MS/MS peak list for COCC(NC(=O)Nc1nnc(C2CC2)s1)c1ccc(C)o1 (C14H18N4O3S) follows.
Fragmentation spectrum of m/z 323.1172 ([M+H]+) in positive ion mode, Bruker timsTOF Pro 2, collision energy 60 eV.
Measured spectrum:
75.002/100
100.022/66
142.044/66 = C5H8N3S+
77.039/64 = C6H5+
79.055/56 = C6H7+
109.065/42 = C7H9O+
168.023/37 = C6H6N3OS+
125.017/31 = C5H5N2S+
Collision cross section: 180.0
